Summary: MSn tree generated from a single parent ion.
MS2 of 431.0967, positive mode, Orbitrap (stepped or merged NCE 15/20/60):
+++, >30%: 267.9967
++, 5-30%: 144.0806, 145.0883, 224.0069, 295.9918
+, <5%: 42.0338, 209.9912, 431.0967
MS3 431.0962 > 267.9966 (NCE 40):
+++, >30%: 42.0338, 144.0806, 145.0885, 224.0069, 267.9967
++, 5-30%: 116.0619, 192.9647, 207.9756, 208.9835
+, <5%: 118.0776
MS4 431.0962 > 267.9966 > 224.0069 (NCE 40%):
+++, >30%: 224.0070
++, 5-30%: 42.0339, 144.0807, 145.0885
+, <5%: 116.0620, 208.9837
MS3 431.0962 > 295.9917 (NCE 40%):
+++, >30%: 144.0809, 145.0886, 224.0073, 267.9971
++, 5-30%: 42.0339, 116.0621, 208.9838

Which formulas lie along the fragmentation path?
C21H24BrN2O3+ -(C10H13NO)-> C11H11BrNO2+ -(CO2)-> C10H11BrN+
C21H24BrN2O3+ -(C9H13N)-> C12H11BrNO3+
Q: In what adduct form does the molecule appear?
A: [M+H]+
Q: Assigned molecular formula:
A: C21H23BrN2O3
Q: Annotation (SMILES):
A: COC(=O)N1CCc2ccc(Br)cc2C1C(=O)Nc1c(C)cc(C)cc1C
